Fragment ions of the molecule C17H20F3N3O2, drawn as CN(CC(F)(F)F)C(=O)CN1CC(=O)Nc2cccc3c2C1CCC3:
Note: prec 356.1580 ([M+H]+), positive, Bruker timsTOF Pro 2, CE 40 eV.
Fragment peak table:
abundant (over 30%)	126.0531 [C4H7F3N+], 146.0971, 158.0972, 183.0746 [C6H10F3N2O+]
less abundant (5 to 30%)	114.0533 [C3H7F3N+], 130.0658, 186.0923
low abundance (up to 5%)	215.1186
